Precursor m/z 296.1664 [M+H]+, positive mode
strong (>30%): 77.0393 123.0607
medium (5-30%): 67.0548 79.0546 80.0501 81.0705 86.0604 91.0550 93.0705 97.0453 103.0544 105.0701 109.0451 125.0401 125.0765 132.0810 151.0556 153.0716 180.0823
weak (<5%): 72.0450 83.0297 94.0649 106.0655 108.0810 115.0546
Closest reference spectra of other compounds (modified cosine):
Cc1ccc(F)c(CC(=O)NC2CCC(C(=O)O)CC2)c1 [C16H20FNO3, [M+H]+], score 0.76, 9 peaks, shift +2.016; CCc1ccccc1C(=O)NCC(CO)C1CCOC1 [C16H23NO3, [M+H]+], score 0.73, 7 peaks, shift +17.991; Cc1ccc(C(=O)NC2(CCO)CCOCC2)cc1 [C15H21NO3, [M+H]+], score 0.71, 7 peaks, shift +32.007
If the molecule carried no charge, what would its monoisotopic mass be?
295.1584
Formulas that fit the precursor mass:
C9H22FN7OS (+0.2 ppm), C16H22FNO3 (+2.5 ppm), C11H23ClFN5O (+5.4 ppm); 18 CHNOPSFCl formulas within 10 ppm
Assigned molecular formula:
C16H22FNO3
Assigned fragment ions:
123.0607 C8H8F+; 109.0451 C7H6F+; 103.0544 C8H7+
What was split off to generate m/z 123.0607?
C8H15NO3
Best-matching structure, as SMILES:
c1(F)cccc2c1CN(CC(O)C1(O)CCCC1)CCO2
Best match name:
1-[2-(6-fluoro-2,3,4,5-tetrahydro-1,4-benzoxazepin-4-yl)-1-hydroxyethyl]cyclopentan-1-ol
Instrument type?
Bruker timsTOF Pro 2
CE:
60 eV
CCS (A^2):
165.2
